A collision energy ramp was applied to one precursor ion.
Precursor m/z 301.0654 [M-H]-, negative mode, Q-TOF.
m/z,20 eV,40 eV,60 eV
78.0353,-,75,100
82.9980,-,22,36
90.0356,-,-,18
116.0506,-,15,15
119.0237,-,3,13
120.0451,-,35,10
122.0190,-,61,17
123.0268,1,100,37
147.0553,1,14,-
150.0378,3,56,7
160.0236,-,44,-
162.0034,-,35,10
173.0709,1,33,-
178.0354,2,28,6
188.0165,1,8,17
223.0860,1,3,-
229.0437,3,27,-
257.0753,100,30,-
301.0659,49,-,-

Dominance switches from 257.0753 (C14H13N2OS-) to 78.0353 (C5H4N-) across the collision energy range.
{"fragments": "257.0753 C14H13N2OS-; 229.0437 C12H9N2OS-; 173.0709 C10H9N2O-; 160.0236 C9H6NS-; 150.0378 C8H8NS-; 147.0553 C8H7N2O-; 123.0268 C7H7S-; 122.0190 C7H6S-", "formula": "C15H14N2O3S", "name": "5-[2-(thiophen-3-yl)pyrrolidine-1-carbonyl]pyridine-2-carboxylic acid", "smiles": "C(=O)(O)c1ccc(C(=O)N2CCCC2c2ccsc2)cn1"}
